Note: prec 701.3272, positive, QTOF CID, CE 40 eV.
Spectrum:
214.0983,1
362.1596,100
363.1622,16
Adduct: [2M+Na]+
Formula: C18H21N5O2
Precursor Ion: C36H42N10NaO4+
Fragments: 362.1596 C18H21N5NaO2+
Groups: amide, lactam, tertiary amine, benzene ring, pyrrolidine, imidazole
Smiles: Cn1ccnc1C1CCCN1CC(=O)N1CC(=O)Nc2ccccc21
Name: 4-{2-[2-(1-methyl-1H-imidazol-2-yl)pyrrolidin-1-yl]acetyl}-1,2,3,4-tetrahydroquinoxalin-2-one
